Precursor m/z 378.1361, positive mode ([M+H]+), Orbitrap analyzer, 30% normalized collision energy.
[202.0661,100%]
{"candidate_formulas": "C20H16FN5O2 (+0.1 ppm), C14H23F4NO4S (+1.1 ppm), C14H21ClF5N3O (-1.3 ppm), C13H22F3NO8 (-2.5 ppm); 54 CHNOPSFCl formulas within 5 ppm", "formula": "C20H16FN5O2", "precursor_ion": "C20H17FN5O2+", "fragments": "202.0661 C12H9FNO+", "smiles": "c12ccccc1n(CC(=O)NCc1ccc(Oc3cccnc3)c(F)c1)nn2"}
